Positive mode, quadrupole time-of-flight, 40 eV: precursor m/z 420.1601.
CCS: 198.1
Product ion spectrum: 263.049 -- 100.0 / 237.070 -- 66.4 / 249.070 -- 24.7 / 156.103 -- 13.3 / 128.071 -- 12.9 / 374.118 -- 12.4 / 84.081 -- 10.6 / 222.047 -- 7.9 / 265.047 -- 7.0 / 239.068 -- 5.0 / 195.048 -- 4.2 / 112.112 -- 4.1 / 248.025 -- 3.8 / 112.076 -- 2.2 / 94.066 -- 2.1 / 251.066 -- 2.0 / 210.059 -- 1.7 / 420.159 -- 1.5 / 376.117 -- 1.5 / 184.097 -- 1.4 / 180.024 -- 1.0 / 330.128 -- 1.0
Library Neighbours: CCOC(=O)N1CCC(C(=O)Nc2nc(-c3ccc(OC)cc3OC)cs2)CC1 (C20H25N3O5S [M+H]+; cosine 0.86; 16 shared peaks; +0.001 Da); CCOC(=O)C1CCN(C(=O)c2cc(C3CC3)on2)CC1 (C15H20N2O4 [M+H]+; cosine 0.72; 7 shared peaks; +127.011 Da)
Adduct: [M+H]+
Candidate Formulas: C13H25N9O3S2 (+1.5 ppm), C20H25N3O5S (+3.2 ppm), C19H26N5O2PS (-4.0 ppm), C20H32Cl2NO2P (-4.6 ppm), C16H27FN5O3PS (-6.7 ppm); 146 CHNOPSFCl formulas within 10 ppm
Formula: C20H25N3O5S
Neutral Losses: C2H6O (ethanol) to 374.118
Diagnostic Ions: 84.081 = tetrahydropyridinium (piperidine type)
Smiles: CCOC(=O)N1CCCC(C(=O)Nc2nc(-c3ccc(OC)cc3OC)cs2)C1
